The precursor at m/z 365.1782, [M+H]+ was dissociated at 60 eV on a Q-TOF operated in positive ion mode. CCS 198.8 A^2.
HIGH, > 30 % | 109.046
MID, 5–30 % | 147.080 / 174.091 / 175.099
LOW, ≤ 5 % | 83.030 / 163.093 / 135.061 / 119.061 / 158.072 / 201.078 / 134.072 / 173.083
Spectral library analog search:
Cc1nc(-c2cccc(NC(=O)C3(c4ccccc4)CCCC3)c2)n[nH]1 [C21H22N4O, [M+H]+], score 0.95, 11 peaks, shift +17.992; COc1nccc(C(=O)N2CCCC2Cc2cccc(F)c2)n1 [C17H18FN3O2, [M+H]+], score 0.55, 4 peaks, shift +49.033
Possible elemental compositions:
C12H24N6O7 (+0.8 ppm), C21H21FN4O (+2.7 ppm), C14H29N4O3PS (+3.1 ppm), C13H25FN6O3S (+4.5 ppm), C15H25F5O4 (+9.9 ppm); 65 CHNOPSFCl formulas within 10 ppm
Formula:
C21H21FN4O
Q: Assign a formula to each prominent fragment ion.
174.091 C11H12NO+; 163.093 C11H12F+; 135.061 C9H8F+; 109.046 C7H6F+
In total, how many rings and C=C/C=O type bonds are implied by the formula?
13
Which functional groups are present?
amide, benzene ring, aryl fluoride
Structural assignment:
C1CCCC1(C(=O)Nc1cccc(-c2n[nH]c(C)n2)c1)c1cccc(F)c1
